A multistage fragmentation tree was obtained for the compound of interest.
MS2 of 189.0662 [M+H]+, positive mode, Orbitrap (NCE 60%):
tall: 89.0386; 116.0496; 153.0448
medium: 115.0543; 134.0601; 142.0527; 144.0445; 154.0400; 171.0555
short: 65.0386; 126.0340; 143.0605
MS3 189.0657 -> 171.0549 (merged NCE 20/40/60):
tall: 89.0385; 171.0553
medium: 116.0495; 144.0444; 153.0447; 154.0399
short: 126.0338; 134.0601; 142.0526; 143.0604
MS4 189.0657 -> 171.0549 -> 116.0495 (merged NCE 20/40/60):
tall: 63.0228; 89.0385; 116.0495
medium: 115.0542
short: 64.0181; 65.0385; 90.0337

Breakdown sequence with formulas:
C10H9N2O2+ -(H2O)-> C10H7N2O+ -(C2HNO)-> C8H6N+
What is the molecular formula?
C10H8N2O2
Exam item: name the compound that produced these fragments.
2-(1H-pyrazol-4-yl)benzoic acid
Annotation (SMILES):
[nH]1cc(-c2ccccc2C(=O)O)cn1
